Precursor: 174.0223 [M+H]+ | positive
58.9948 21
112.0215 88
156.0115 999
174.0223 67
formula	C6H7NO3S
groups	carboxylic acid, alcohol, thiazole
smiles	C(C)(O)c1ncc(C(=O)O)s1
instrument	Orbitrap ID-X
collision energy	NCE 20
